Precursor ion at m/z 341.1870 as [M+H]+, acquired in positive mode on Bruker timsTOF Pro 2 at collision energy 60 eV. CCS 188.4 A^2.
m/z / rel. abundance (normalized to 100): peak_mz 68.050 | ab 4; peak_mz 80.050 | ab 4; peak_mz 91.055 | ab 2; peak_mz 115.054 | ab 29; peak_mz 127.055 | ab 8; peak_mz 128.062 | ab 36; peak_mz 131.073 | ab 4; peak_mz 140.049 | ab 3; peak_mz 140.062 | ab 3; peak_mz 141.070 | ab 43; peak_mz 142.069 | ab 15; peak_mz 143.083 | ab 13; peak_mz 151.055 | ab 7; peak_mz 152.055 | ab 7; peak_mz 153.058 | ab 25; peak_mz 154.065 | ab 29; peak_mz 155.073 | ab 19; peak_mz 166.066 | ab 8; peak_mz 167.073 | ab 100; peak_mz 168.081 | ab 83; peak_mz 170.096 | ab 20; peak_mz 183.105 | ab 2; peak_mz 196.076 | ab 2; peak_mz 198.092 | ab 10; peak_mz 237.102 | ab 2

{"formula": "C20H24N2O3", "groups": "amide, methoxy, benzene ring, pyridine, pyrrolidine", "smiles": "C(OC)C1CC(OC)CN1C(=O)c1cncc(-c2cccc(C)c2)c1"}
